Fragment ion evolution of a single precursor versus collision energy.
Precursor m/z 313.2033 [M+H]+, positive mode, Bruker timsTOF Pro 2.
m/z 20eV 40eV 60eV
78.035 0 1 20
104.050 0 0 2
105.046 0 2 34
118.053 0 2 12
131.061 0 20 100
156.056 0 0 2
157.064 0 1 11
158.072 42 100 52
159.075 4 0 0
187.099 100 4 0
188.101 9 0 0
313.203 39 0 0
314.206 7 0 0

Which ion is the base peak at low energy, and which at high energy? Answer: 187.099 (C10H11N4+) and 131.061 (C8H7N2+), respectively.
{"formula": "C18H24N4O", "smiles": "CC1(CNCc2ccnn2-c2ccccn2)CCOC1C1CC1"}
